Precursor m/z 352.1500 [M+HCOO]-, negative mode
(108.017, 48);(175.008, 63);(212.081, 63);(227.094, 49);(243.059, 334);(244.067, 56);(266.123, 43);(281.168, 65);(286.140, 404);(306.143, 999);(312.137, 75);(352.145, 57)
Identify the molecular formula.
C13H20F3N3O2
Major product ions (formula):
306.143 C13H19F3N3O2-
What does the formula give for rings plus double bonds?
4
Report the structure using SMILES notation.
CN1CCC(NC(=O)NC2CCCC(C(F)(F)F)C2)C1=O
Instrument:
Bruker timsTOF Pro 2
Which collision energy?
20/40/60 eV combined
CCS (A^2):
189.4
